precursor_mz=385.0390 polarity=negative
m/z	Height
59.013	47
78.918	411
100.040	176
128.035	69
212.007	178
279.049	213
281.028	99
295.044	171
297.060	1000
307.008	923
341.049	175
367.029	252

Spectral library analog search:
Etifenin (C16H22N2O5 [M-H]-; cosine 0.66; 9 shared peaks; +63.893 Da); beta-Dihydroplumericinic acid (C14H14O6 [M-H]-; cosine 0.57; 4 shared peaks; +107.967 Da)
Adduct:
[M-H]-
What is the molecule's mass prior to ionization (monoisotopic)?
386.0477
Chemical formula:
C15H19BrN2O5
Which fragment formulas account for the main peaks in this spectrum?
367.029 C15H16BrN2O4-; 341.049 C14H18BrN2O3-; 307.008 C13H12BrN2O2-; 297.060 C13H18BrN2O-; 279.049 C13H16BrN2-; 212.007 C9H11BrN-; 100.040 C4H6NO2-; 78.918 Br-
Class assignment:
Amino acids, peptides, and analogues
Which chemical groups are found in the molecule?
carboxylic acid, amide, tertiary amine, benzene ring, aryl bromide
Proposed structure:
Cc1cc(C)c(NC(=O)CN(CC(=O)O)CC(=O)O)c(C)c1Br
Compound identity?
Mebrofenin
Instrument:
Orbitrap ID-X
Which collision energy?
NCE 30
